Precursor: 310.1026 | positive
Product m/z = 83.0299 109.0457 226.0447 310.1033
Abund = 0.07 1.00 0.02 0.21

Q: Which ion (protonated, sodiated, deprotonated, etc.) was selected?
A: [M+H]+
Q: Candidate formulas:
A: C10H19ClF3NO4 (-0.5 ppm), C14H16FN3O2S (+1.9 ppm), C10H16FN3O7 (-6.2 ppm), C9H19N5O3S2 (+7.7 ppm), C11H18Cl2FN5 (+9.7 ppm); 47 CHNOPSFCl formulas within 10 ppm
Q: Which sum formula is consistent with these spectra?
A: C14H16FN3O2S
Q: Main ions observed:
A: 109.0457 C7H6F+
Q: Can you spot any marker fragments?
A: 109.0457 = fluorobenzyl
Q: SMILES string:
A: O=c1[nH]nc(SCc2ccc(F)cc2)n1CC1CCCO1
Q: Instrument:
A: Bruker timsTOF Pro 2
Q: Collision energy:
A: stepped 20/40/60 eV
Q: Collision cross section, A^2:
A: 163.8
